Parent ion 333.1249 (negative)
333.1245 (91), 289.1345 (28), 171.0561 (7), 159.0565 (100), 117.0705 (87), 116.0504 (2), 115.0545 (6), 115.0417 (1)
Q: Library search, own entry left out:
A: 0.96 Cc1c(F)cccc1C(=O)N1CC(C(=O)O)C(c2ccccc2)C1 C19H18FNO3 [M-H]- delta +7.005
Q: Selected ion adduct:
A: [M-H]-
Q: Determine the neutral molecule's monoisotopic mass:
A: 334.1317
Q: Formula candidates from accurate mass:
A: C20H18N2O3 (+1.3 ppm), C20H21ClF2 (+6.6 ppm), C15H24FO5P (-7.1 ppm), C17H22N2O3S (-8.8 ppm), C15H16F2N6O (-9.5 ppm); 65 CHNOPSFCl formulas within 10 ppm
Q: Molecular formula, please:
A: C20H18N2O3
Q: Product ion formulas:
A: 289.1345 C19H17N2O-; 171.0561 C10H7N2O-; 159.0565 C9H7N2O-; 117.0705 C9H9-; 115.0545 C9H7-
Q: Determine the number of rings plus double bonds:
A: 13
Q: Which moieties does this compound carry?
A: carboxylic acid; amide; nitrile; benzene ring; pyrrolidine
Q: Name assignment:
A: rac-(3R,4S)-1-[3-(cyanomethyl)benzoyl]-4-phenylpyrrolidine-3-carboxylic acid
Q: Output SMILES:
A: N#CCc1cccc(C(=O)N2CC(C(=O)O)C(c3ccccc3)C2)c1
Q: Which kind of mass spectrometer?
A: Bruker timsTOF Pro 2
Q: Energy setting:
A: 20/40/60 eV combined
Q: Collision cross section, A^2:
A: 191.7
